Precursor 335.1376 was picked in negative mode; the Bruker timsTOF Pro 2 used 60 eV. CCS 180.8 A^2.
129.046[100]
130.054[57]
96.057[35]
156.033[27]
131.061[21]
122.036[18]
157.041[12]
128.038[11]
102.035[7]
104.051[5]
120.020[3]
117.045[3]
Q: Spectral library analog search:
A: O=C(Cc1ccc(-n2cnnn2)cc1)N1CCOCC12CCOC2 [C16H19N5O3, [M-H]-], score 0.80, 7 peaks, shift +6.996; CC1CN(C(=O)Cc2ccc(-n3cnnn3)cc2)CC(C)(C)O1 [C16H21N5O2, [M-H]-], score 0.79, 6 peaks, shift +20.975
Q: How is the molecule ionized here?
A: [M-H]-
Q: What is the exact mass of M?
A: 336.1447
Q: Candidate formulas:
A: C16H16N8O (+0.5 ppm), C20H23ClF2 (-2.3 ppm), C13H22F2N4O2S (+5.1 ppm), C11H24F3N2O4P (+6.8 ppm), C18H22F2N2S (-6.8 ppm); 51 CHNOPSFCl formulas within 10 ppm
Q: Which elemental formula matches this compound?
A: C16H16N8O
Q: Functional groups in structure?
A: amide, nitrile, benzene ring, pyrazole
Q: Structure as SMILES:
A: Cc1cc(NC(=O)Cc2ccc(-n3cnnn3)cc2)n(CCC#N)n1
